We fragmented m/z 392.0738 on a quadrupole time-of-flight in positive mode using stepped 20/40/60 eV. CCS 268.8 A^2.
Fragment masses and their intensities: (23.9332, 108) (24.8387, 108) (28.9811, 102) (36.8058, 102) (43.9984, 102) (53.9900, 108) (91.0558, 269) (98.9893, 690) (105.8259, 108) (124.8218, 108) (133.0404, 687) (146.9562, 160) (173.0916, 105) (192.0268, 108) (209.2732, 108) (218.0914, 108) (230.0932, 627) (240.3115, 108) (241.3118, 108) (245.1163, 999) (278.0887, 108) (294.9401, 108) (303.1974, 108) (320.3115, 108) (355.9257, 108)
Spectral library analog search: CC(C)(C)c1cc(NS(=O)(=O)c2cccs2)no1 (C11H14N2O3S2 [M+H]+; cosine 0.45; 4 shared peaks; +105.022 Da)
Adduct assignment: [M+H]+
Exact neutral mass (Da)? 391.0660
Which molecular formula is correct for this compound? C17H17N3O4S2
SMILES: COc1ccc(-c2noc(C3CCCN3S(=O)(=O)c3cccs3)n2)cc1
